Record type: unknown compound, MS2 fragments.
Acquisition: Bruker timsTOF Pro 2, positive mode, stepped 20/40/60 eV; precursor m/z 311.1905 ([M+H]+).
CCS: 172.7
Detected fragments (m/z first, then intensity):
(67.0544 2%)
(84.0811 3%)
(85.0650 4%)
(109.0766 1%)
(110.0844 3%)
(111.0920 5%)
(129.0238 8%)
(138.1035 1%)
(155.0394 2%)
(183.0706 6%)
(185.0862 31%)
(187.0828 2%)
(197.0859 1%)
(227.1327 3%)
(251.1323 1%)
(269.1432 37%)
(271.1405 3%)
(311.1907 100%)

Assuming [M+H]+, what neutral mass results? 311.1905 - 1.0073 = 310.1832 Da.
Q: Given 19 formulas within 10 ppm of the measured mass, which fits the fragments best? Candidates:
C15H26N4OS +1.6 ppm, 96%
C13H28FN2O3P +3.4 ppm, 95%
C12H24F2N4O3 +5.1 ppm, 94%
C17H27ClN2O +6.6 ppm, 89%
C15H23FN4O2 +8.8 ppm, 96%
Product-ion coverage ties C15H26N4OS with C15H23FN4O2; formula assigned as C15H26N4OS (+1.6 ppm, RDBE 5).
MS2 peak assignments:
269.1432 C12H21N4OS+, loss of propene (C3H6)
227.1327 C10H19N4S+, loss of C5H8O
185.0862 C7H13N4S+, loss of C8H14O
183.0706 C7H11N4S+, loss of C8H16O
85.0650 C5H9O+, loss of C10H18N4S
84.0811 C5H10N+, loss of C10H17N3OS; tetrahydropyridinium (piperidine type)
Substructure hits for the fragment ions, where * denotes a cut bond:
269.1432 *Sc1nnc(N2CCCCC2)n1CC1CCCO1
227.1327 *n1c(SC(C)C)nnc1N1CCCCC1
185.0862 *Sc1nnc(N2CCCCC2)n1*
183.0706 *Sc1nnc(N2CCCCC2)n1*
Correct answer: CC(C)Sc1nnc(N2CCCCC2)n1CC1CCCO1 with formula C15H26N4OS
